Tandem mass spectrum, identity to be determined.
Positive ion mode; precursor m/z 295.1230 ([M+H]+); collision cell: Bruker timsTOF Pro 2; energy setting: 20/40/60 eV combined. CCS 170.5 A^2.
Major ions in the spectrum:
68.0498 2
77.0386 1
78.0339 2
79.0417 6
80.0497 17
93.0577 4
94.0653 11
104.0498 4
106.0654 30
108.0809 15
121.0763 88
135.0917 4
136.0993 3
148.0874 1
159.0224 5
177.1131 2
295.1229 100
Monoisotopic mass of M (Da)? 294.1150
Formula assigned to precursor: C13H19N4O2S+
Peak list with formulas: 159.0224 C5H7N2O2S+, 121.0763 C7H9N2+, 108.0809 C7H10N+, 106.0654 C7H8N+, 94.0653 C6H8N+, 93.0577 C6H7N+, 80.0497 C5H6N+, 79.0417 C5H5N+
What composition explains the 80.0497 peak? C5H6N+
m/z 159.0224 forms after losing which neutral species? C8H12N2
So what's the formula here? C13H18N4O2S
Number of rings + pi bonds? 7
Functional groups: sulfonamide, pyridine, pyrazole
Predicted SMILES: CCn1cc(S(=O)(=O)N(C)C(C)c2cccnc2)cn1
